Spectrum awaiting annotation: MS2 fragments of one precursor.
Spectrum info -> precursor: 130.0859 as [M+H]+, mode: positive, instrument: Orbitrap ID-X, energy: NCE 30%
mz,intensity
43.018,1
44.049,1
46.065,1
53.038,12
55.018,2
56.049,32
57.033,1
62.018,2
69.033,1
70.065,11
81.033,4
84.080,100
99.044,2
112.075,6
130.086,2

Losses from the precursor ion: H2O (water) to 112.075, CH2O2 (formic acid (or H2O + CO)) to 84.080, C3H6O2 (C3H6O2 (methyl acetate or propionic acid)) to 56.049. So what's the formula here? C6H11NO2. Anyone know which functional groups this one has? carboxylic acid; secondary amine. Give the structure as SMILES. CNC1(C(=O)O)CCC1.
